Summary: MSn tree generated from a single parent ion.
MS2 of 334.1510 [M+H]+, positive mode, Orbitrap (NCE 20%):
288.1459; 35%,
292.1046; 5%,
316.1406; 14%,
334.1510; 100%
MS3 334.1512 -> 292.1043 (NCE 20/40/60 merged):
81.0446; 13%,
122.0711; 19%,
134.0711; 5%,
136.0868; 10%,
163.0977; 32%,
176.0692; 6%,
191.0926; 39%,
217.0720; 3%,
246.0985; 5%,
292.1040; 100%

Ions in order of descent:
C15H20N5O4+ -(C3H6)-> C12H14N5O4+
FORMULA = C15H19N5O4
SMILES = Cc1c(C)n2c3c(=O)n(CC(=O)O)c(=O)n(C)c3nc2n1C(C)C
